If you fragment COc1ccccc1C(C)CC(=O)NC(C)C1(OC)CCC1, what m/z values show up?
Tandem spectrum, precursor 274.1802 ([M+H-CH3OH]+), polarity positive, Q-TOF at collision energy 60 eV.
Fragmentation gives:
| m/z | rel. int. | ion |
|---|---|---|
| 70.0651 | 17 | C4H8N+ |
| 77.0386 | 79 | C6H5+ |
| 79.0543 | 79 | C6H7+ |
| 81.0695 | 7 | C6H9+ |
| 91.0543 | 20 | C7H7+ |
| 98.0963 | 6 | C6H12N+ |
| 103.0545 | 64 | C8H7+ |
| 105.0701 | 100 | C8H9+ |
| 119.0489 | 5 | C8H7O+ |
| 120.0576 | 18 | C8H8O+ |
| 135.0810 | 29 | C9H11O+ |
Collision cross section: 161.7
